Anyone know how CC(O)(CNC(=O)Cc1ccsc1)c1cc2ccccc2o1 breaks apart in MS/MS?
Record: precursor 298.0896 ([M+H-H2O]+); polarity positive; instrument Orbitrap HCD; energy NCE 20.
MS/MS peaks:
97.0106 (9)
152.0163 (8)
174.0912 (100)
200.0705 (2)
298.0894 (12)
